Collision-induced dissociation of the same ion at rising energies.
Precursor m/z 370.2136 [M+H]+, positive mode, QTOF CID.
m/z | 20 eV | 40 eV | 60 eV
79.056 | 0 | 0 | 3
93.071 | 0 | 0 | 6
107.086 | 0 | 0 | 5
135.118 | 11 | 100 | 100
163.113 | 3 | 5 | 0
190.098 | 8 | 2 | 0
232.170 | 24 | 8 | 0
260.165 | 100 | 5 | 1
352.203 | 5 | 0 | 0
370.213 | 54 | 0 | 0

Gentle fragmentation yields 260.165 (C16H22NO2+) as the main ion, while stronger fragmentation makes 135.118 (C10H15+) the main ion.
Fragments: 260.165 C16H22NO2+; 232.170 C15H22NO+; 135.118 C10H15+
Formula: C21H27N3O3
Smiles: O=C(Nc1cnccc1O)C1CCCN1C(=O)C12CC3CC(CC(C3)C1)C2
Name: 1-(adamantane-1-carbonyl)-N-(4-hydroxypyridin-3-yl)pyrrolidine-2-carboxamide
